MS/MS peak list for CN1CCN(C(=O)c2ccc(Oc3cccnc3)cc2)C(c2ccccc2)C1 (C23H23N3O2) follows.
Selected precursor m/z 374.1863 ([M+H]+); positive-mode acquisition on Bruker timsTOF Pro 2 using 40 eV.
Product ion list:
strong (>30%): 198.053
medium (5-30%): 102.081 [C4H10N2O+] 219.138 219.165 299.057
Ion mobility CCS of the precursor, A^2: 281.8
